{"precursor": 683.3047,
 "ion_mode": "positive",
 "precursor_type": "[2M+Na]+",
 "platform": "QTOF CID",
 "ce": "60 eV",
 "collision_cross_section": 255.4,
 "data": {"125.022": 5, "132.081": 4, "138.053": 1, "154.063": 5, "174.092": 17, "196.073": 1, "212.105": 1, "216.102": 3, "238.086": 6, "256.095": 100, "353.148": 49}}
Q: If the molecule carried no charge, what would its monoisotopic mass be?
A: 330.1580
Q: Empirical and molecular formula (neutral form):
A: C18H22N2O4
Q: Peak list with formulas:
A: 353.148 C18H22N2NaO4+, 256.095 C13H15NNaO3+, 238.086 C15H12NO2+, 174.092 C11H12NO+, 154.063 C9H9NNa+, 132.081 C9H10N+
Q: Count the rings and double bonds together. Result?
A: 9
Q: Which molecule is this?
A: 2-[2-(2-acetyl-1,2,3,4-tetrahydroisoquinolin-1-yl)-N-cyclopropylacetamido]acetic acid
Q: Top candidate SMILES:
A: CC(=O)N1CCc2ccccc2C1CC(=O)N(CC(=O)O)C1CC1
